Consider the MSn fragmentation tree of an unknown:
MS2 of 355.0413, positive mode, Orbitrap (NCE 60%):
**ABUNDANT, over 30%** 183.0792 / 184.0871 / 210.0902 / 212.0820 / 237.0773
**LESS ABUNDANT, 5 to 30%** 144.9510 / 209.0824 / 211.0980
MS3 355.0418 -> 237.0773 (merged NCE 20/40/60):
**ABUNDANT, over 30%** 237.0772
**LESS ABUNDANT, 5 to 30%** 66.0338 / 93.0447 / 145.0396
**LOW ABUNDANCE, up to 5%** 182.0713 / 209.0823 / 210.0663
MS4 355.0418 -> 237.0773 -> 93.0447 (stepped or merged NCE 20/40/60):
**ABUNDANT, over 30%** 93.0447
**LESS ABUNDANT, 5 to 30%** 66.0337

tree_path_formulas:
C17H12ClN4OS+ -(C4H3ClS)-> C13H9N4O+
1. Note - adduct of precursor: [M+H]+
2. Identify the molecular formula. C17H11ClN4OS
3. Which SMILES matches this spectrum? O=C(Nc1ccc(-c2nc3ccncc3[nH]2)cc1)c1cc(Cl)cs1
